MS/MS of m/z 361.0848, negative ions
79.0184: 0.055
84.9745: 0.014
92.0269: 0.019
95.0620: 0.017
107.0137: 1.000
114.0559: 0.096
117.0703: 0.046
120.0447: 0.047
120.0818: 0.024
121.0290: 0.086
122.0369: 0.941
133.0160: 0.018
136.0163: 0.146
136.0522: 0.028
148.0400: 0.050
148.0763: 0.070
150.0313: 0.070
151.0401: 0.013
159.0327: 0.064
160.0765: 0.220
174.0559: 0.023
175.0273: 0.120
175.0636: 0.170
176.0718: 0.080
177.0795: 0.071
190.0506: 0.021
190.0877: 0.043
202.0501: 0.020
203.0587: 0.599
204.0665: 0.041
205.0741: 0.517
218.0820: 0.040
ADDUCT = [M-H]-
FORMULA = C17H18N2O5S
SMILES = COc1cc(C(=O)N2CCCC2C(=O)O)ccc1OCc1cscn1
INSTRUMENT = Bruker timsTOF Pro 2
COLLISION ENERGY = 60 eV
CCS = 176.8
